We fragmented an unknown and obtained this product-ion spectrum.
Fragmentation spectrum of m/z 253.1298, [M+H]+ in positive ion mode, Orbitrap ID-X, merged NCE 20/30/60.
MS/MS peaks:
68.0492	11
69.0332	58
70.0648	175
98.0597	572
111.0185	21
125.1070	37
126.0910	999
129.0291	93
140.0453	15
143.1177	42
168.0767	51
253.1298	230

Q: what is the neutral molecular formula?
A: C11H16N4O3
Q: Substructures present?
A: amide; lactam
Q: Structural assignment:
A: O=C1CC(C(=O)NCCCN2CCCC2=O)=NN1
